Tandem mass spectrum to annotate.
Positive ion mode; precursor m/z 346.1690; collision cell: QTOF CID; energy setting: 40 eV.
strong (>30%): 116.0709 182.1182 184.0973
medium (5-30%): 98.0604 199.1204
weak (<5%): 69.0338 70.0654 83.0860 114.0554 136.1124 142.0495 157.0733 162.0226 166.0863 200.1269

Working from [M+H]+: M = 346.1690 - 1.0073 = 345.1617 Da.
48 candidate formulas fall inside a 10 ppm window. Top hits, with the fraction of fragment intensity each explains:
C15H25FN3O3P -0.1 ppm, 100%
C14H21F2N5O3 +1.4 ppm, 100%
C16H27NO5S +2.1 ppm, 100%
C17H20FN5O2 +4.7 ppm, 100%
Tie-break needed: C16H27NO5S = C14H21F2N5O3 on fragment coverage. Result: C16H27NO5S (+2.1 ppm, RDBE 4).
The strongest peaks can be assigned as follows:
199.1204 C10H17NO3+, loss of C6H11O2S
184.0973 C9H14NO3+, loss of C7H14O2S
182.1182 C10H16NO2+, loss of C6H12O3S
116.0709 C5H10NO2+, loss of C11H18O3S
98.0604 C5H8NO+, loss of C11H20O4S
Annotated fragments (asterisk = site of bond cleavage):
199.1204 *C(C(=O)N1CCC(C(=O)O)C1)C(C)C
182.1182 *C(=O)C1CCN(C(=O)C(*)C(C)C)C1
116.0709 *N1CCC(C(=O)O)C1
The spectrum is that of 1-[2-(cyclohexanesulfonyl)-3-methylbutanoyl]pyrrolidine-3-carboxylic acid, C16H27NO5S, SMILES CC(C)C(C(=O)N1CCC(C(=O)O)C1)S(=O)(=O)C1CCCCC1.
